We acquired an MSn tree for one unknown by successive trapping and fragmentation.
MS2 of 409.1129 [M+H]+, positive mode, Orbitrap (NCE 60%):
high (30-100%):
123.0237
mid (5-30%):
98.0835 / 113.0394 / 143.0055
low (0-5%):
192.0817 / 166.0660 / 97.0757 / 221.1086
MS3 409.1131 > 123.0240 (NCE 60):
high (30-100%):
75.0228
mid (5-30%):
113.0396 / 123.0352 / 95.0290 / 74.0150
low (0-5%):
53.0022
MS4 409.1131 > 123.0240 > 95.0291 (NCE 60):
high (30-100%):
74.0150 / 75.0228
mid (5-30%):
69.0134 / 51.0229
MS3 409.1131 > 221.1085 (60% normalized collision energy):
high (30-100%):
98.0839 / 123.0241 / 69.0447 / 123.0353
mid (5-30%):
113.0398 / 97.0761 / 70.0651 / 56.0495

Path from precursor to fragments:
C20H20ClF2N2O3+ -(C13H16ClFN2O2)-> C7H4FO+ -(CO)-> C6H4F+
C20H20ClF2N2O3+ -(C8H6ClFO2)-> C12H14FN2O+
{"formula": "C20H19ClF2N2O3", "smiles": "O=C(c1ccc(F)cc1)N1CCCN(C(=O)C(O)c2ccc(Cl)cc2F)CC1"}
